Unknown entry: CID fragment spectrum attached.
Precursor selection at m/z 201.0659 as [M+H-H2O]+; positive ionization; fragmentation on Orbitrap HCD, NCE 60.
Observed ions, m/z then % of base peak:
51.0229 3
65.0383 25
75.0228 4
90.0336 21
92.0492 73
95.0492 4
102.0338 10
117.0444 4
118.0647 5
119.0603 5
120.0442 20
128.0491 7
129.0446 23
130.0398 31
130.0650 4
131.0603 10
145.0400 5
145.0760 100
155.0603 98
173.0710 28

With [M+H-H2O]+ as the ion type, we get M = 201.0659 + 17.0033 = 218.0692.
Filtering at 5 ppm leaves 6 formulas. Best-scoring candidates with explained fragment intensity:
C11H10N2O3 +0.2 ppm, 94%
C8H14ClF3O +3.0 ppm, 0%
C7H14F3O2P +3.8 ppm, 0%
C6H13F3N2OS -4.0 ppm, 0%
C6H11ClN6O +4.1 ppm, 27%
Result: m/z 145.0760 explained (C9H9N2+, C11H10N2O3); not explained (C6H11ClN6O).
Since C11H10N2O3 explains more fragment intensity than any rival, it was chosen (+0.2 ppm, RDBE 8).
Fragment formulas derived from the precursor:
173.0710 C10H9N2O+, loss of carbon monoxide (CO)
155.0603 C10H7N2+, loss of formic acid (or H2O + CO) (CH2O2)
145.0760 C9H9N2+, loss of C2O2
145.0400 C8H5N2O+, loss of C3H4O
131.0603 C8H7N2+, loss of C3H2O2
129.0446 C8H5N2+, loss of C3H4O2
119.0603 C7H7N2+, loss of C4H2O2
The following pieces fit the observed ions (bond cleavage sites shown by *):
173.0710 *CCc1nc2ccccc2[nH]c1=O
145.0400 *c1nc2ccccc2[nH]c1=O
Output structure O=C(O)CCc1nc2ccccc2[nH]c1=O, formula C11H10N2O3.
